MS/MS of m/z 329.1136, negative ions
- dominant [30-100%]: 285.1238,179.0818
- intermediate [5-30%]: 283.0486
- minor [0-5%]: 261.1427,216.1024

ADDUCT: [M-H]-
NEUTRAL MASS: 330.1216
FORMULA: C17H18N2O5
NEUTRAL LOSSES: CO2 (carbon dioxide) to 285.1238
SMILES: CCCc1nc(C(=O)N2CCOc3ccccc3C2C(=O)O)co1
INSTRUMENT: Orbitrap ID-X
COLLISION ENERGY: 15% (normalized)
